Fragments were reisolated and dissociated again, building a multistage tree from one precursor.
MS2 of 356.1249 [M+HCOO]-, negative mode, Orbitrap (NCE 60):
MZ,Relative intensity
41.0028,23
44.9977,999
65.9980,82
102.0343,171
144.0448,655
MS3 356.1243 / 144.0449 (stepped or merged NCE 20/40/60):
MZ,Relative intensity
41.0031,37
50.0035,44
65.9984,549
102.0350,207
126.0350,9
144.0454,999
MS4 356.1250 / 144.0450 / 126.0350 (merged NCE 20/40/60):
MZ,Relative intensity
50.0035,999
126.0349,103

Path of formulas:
C18H18N3O5-, minus C9H12N2O4 gives C9H6NO-, minus H2O gives C9H4N-
Formula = C17H17N3O3
Smiles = Cc1noc(C)c1CC(=O)NCc1cc(-c2ccccc2)on1
